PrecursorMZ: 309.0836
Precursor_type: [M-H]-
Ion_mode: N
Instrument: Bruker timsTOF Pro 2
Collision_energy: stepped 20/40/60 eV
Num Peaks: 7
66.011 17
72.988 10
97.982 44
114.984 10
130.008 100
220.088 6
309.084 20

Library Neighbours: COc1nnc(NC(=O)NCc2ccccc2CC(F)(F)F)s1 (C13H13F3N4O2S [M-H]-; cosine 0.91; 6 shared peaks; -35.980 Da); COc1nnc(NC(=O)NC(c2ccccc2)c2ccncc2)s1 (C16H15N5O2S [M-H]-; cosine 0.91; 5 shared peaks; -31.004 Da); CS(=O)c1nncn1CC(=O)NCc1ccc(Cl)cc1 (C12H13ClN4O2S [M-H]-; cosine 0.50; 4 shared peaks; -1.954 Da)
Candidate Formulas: C8H18F3N2O5P (+1.1 ppm), C8H10F4N8O (-1.6 ppm), C13H15FN4O2S (+2.9 ppm), C10H14ClF3N6 (-3.8 ppm), C10H11FN8O3 (-9.5 ppm); 59 CHNOPSFCl formulas within 10 ppm
Formula: C13H15FN4O2S
Fragments: 130.008 C3H4N3OS-; 97.982 C2N3S-; 72.988 CHN2S-
Smiles: COc1nnc(NC(=O)NC(C)(C)c2cccc(F)c2)s1
